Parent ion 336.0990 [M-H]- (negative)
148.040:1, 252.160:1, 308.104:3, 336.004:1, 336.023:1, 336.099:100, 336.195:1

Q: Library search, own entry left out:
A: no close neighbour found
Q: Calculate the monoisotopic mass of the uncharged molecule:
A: 337.1063
Q: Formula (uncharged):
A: C18H15N3O4
Q: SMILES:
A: O=C1CCc2cc(NC(=O)c3ccc4c(c3)OCC(=O)N4)ccc2N1
Q: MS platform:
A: Orbitrap ID-X
Q: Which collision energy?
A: NCE 20
